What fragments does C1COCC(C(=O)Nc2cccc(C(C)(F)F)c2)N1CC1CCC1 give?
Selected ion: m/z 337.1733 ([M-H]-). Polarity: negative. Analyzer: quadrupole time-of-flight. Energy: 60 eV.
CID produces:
**big peaks [>30%]** 116.0503 136.0564 156.0629 192.0568
**mid-size peaks [5-30%]** 163.0303 164.0509 165.0463 190.0683 201.0212
**small peaks [<5%]** 88.0179 114.0217 115.0285 144.0454 164.0349 184.0584 199.0071 200.0109 203.0198 210.0744 228.0306
